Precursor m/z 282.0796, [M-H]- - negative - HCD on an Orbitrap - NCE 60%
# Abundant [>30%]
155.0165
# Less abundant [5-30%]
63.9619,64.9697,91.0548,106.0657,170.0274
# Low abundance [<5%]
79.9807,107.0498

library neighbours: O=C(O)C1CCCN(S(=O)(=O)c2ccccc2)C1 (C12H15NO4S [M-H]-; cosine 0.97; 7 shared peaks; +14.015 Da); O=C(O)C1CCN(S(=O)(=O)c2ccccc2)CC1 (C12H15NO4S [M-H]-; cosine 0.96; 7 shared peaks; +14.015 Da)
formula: C13H17NO4S
smiles: O=S(=O)(c1ccc(C)cc1)N1CCCC(C(=O)O)C1
